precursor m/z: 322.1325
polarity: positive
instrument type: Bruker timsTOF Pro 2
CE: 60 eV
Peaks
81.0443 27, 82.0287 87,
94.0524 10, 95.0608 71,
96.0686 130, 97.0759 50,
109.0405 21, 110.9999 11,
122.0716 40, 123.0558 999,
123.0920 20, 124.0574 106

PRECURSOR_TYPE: [M+H]+. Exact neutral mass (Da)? 321.1244. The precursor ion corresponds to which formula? C16H21ClN3O2+. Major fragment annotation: 123.0558 C6H7N2O+; 122.0716 C6H8N3+; 97.0759 C5H9N2+; 96.0686 C5H8N2+; 95.0608 C5H7N2+. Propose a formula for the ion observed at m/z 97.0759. C5H9N2+. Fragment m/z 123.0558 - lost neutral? C10H14ClNO. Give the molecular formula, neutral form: C16H20ClN3O2. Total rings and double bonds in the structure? 8. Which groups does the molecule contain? amide; benzene ring; pyrazole; aryl chloride. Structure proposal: CCC(CNC(=O)c1cn(C)nc1C)Oc1ccccc1Cl. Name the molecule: N-[2-(2-chlorophenoxy)butyl]-1,3-dimethyl-1H-pyrazole-4-carboxamide.
